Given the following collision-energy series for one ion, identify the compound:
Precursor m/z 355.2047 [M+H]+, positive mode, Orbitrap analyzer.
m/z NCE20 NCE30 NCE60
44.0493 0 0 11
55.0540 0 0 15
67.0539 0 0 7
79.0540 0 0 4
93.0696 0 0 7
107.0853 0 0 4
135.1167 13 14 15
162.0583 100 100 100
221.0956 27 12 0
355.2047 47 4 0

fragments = 221.0956 C8H17N2O3S+, 162.0583 C6H12NO2S+, 135.1167 C10H15+, 55.0540 C4H7+, 44.0493 C2H6N+
formula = C18H30N2O3S
smiles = CN(CC(=O)N(C)C1C2CC3CC(C2)CC1C3)C1CCS(=O)(=O)C1
